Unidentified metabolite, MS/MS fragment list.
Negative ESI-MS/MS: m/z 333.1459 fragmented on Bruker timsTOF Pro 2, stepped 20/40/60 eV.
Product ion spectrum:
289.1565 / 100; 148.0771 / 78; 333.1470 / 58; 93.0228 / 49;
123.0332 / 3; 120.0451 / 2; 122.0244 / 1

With [M-H]- as the ion type, we get M = 333.1459 + 1.0073 = 334.1532.
Filtering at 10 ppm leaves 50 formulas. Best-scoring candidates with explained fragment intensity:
C17H22N2O5 +0.9 ppm, 100%
C10H22N8O3S -1.1 ppm, 100%
C14H23FN2O6 -2.5 ppm, 100%
C12H23ClN6O3 +3.5 ppm, 100%
C11H23N6O4P +4.0 ppm, 100%
Result: C17H22N2O5 (+0.9 ppm, RDBE 8). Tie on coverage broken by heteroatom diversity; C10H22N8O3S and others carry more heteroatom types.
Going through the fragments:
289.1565 C16H21N2O3-, loss of carbon dioxide (CO2)
148.0771 C9H10NO-, loss of C8H11NO4
123.0332 C6H5NO2-, loss of C11H16NO3
93.0228 C5H3NO-, loss of C12H18NO4
Pretty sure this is O=C(NC(C(=O)O)C1CCCOC1)c1ccnc(OC2CCC2)c1 - formula checks out as C17H22N2O5.
